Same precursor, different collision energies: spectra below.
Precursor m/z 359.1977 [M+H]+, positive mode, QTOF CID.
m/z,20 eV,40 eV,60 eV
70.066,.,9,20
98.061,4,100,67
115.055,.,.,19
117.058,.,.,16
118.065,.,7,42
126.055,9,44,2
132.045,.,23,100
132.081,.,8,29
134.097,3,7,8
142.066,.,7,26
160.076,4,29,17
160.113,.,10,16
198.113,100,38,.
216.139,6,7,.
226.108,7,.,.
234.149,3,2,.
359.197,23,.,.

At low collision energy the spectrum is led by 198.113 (C10H16NO3+); at high energy, 132.045 (C8H6NO+) takes over.
1. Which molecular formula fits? C20H26N2O4
2. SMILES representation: CC(C)C(OC(=O)C1CCC(=O)NC1)C(=O)N1CCCc2ccccc21
